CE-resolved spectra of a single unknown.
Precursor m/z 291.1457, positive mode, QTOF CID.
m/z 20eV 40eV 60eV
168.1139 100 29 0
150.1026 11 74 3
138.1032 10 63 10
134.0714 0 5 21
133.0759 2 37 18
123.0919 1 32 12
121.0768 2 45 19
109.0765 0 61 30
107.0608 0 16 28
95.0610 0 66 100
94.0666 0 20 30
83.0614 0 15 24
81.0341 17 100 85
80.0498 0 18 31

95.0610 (C5H7N2+) becomes the base peak at high energy, while 168.1139 (C8H14N3O+) holds that role at low energy.
Adduct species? [M+H]+. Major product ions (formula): 168.1139 C8H14N3O+; 150.1026 C8H12N3+; 138.1032 C7H12N3+; 134.0714 C7H8N3+; 133.0759 C8H9N2+; 123.0919 C7H11N2+; 121.0768 C7H9N2+; 109.0765 C6H9N2+. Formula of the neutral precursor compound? C14H18N4O3. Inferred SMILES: Cn1cc(C2OCCC2NC(=O)NCc2ccco2)cn1.
